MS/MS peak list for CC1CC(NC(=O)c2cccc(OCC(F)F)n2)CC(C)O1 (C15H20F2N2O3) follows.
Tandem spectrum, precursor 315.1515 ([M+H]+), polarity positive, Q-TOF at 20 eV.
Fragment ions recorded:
69.0719/0.02
95.0863/0.05 C7H11+
113.0970/0.04 C7H13O+
158.0421/0.02 C7H6F2NO+
186.0366/0.13 C8H6F2NO2+
203.0638/1.00 C8H9F2N2O2+
229.0788/0.29 C10H11F2N2O2+
255.0942/0.03 C12H13F2N2O2+
273.1045/0.08 C12H15F2N2O3+
315.1527/0.55 C15H21F2N2O3+
CCS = 172.7
